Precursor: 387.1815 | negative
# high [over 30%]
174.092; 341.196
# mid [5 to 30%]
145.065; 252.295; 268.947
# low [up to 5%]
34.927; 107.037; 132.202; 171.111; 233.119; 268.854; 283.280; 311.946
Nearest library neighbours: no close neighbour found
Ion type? [M-H]-
Based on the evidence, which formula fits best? C23H24N4O2
Q: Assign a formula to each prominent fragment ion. 174.092 C11H12NO-, 145.065 C10H9O-
Which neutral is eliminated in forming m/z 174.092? C12H11N3O
Give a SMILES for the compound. C1CN(C(=O)NC(C)c2ccc(-n3cccn3)cc2)CC=C1c1ccc(O)cc1
Instrument: Bruker timsTOF Pro 2
Energy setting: stepped 20/40/60 eV
Collision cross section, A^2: 216.9
